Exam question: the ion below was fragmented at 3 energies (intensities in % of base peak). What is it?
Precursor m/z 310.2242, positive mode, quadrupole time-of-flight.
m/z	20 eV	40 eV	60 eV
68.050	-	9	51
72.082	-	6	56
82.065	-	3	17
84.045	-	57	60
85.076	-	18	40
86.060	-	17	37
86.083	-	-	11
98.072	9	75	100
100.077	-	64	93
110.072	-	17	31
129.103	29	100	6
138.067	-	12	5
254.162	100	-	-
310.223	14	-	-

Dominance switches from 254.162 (C11H20N5O2+) to 98.072 (C4H8N3+) across the collision energy range.
How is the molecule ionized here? [M+H]+. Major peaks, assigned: 254.162 C11H20N5O2+, 138.067 C6H8N3O+, 129.103 C6H13N2O+, 110.072 C5H8N3+, 100.077 C5H10NO+, 98.072 C4H8N3+, 86.083 C4H10N2+, 86.060 C4H8NO+. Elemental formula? C15H27N5O2. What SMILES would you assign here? Cc1cc(NC(=O)CN(C)C2CNCC2O)n(C(C)(C)C)n1.
